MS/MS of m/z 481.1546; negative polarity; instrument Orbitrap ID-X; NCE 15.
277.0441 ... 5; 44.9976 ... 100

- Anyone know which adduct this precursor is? [M+HCOO]-
- Candidate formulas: C18H30ClF4O3P (+1.5 ppm), C17H27Cl2FN6O2 (+1.7 ppm), C14H24N6O10 (+2.3 ppm), C20H25FN4O4S (-3.8 ppm); 109 CHNOPSFCl formulas within 5 ppm
- Which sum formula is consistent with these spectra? C20H25FN4O4S
- Assigned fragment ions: 44.9976 CHO2-
- Enter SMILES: CCOC(=O)N1CCN(C(=O)CSc2ncc(CO)n2Cc2ccc(F)cc2)CC1
